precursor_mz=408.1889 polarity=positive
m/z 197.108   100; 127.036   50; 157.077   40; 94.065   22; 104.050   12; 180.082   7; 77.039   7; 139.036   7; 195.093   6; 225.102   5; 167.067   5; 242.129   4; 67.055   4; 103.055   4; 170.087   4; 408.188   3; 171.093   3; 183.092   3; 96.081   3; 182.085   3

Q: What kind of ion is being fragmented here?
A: [M+H]+
Q: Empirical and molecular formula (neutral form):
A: C24H23F2N3O
Q: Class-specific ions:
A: 77.039 = phenyl
Q: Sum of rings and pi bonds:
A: 14
Q: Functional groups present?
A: amide, benzene ring, imidazole, aryl fluoride
Q: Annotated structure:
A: O=C(NCC1(c2c(F)cccc2F)CC1)C1CCn2c(cnc2-c2ccccc2)C1
Q: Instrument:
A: Bruker timsTOF Pro 2
Q: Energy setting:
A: 60 eV
Q: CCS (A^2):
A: 196.1
